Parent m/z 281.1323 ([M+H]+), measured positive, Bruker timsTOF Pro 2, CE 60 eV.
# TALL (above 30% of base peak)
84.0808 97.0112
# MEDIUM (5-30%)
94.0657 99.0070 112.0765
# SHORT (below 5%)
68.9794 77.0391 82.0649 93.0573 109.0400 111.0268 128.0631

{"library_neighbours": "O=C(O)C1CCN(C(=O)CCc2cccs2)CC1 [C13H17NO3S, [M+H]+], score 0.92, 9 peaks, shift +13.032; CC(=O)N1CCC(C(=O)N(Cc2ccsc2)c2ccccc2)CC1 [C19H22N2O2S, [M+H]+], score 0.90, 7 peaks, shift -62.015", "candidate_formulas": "C14H17F5 (-0.1 ppm), C14H20N2O2S (+1.7 ppm), C11H21FN2O3S (-2.4 ppm), C12H22FO4P (+3.7 ppm), C11H18F6O (-4.1 ppm); 23 CHNOPSFCl formulas within 10 ppm", "formula": "C14H20N2O2S", "fragments": "112.0765 C6H10NO+; 97.0112 C5H5S+; 94.0657 C6H8N+; 84.0808 C5H10N+; 82.0649 C5H8N+", "diagnostic_ions": "84.0808 = tetrahydropyridinium (piperidine type)", "smiles": "CNC(=O)C1CCN(C(=O)CCc2cccs2)CC1"}
